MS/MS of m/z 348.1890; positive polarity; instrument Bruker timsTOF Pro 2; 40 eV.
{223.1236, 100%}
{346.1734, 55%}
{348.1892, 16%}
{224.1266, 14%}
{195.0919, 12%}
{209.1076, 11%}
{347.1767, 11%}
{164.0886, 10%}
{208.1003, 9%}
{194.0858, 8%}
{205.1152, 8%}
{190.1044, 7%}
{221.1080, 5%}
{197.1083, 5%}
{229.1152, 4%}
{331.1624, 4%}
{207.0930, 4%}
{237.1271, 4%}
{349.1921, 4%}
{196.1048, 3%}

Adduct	[M+H]+
Formula	C19H23F2N3O
Fragments	209.1076 C14H13N2+; 195.0919 C13H11N2+; 164.0886 C7H12F2NO+
Smiles	FC(F)COCCN1CCC(c2nccc(-c3ccccc3)n2)CC1
